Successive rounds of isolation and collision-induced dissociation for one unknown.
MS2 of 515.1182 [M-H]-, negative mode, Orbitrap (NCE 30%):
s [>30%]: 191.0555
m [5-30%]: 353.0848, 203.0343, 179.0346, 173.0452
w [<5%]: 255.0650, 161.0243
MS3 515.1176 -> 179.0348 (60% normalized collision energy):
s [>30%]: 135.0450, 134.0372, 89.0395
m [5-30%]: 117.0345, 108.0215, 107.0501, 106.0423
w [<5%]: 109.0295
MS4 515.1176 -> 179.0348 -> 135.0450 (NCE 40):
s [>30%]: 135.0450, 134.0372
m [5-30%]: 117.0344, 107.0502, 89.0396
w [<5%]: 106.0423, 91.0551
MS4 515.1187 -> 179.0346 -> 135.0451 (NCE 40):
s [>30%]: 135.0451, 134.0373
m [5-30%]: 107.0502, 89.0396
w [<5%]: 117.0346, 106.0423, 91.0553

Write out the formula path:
C25H23O12- -(C16H16O8)-> C9H7O4- -(CO2)-> C8H7O2-
C25H23O12- -(C16H16O8)-> C9H7O4- -(CO2)-> C8H7O2-
Question: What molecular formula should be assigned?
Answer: C25H24O12
Question: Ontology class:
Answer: Alcohols and polyols
Question: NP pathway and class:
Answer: Shikimates and Phenylpropanoids > Phenylpropanoids (C6-C3)
Question: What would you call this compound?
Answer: Cynarin
Question: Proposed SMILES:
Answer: O=C(C=Cc1ccc(O)c(O)c1)OC1CC(OC(=O)C=Cc2ccc(O)c(O)c2)(C(=O)O)CC(O)C1O
Question: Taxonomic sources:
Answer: Echinacea angustifolia, Cynara cardunculus, Echinacea purpurea, Xanthium strumarium and others
